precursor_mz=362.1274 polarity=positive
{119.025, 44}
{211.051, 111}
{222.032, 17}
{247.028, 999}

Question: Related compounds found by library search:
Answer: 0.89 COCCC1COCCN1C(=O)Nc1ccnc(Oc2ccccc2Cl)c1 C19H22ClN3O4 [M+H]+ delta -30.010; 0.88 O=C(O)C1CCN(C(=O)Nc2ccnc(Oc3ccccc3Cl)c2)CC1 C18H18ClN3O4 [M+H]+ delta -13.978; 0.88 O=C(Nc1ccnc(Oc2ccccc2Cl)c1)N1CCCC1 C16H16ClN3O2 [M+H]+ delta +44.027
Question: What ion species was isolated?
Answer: [M+H]+
Question: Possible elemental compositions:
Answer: C12H23F3N3O2PS (+0.2 ppm), C14H21F2N5S2 (-1.4 ppm), C18H20ClN3O3 (+2.2 ppm), C15H27Cl2F2NS (-2.2 ppm), C14H18F3N5OS (+4.7 ppm); 89 CHNOPSFCl formulas within 10 ppm
Question: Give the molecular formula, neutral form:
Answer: C18H20ClN3O3
Question: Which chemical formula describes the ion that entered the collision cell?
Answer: C18H21ClN3O3+
Question: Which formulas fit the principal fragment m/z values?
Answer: 247.028 C12H8ClN2O2+, 119.025 C6H3N2O+
Question: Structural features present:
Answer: urea; benzene ring; pyridine; morpholine; aryl chloride
Question: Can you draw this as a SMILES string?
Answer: CC1CN(C(=O)Nc2ccnc(Oc3ccccc3Cl)c2)CC(C)O1
Question: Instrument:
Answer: Bruker timsTOF Pro 2
Question: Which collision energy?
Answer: 40 eV
Question: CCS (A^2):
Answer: 189.6
